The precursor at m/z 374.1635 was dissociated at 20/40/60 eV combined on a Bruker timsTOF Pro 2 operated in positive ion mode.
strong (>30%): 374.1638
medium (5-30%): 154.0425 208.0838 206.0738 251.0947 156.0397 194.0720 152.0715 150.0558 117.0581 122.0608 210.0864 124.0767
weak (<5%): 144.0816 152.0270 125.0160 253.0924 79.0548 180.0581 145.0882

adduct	[M+H]+
formula	C20H24ClN3O2
smiles	Cc1ccc(Cl)cc1N1CCC(CNC(=O)c2noc3c2CCCC3)C1
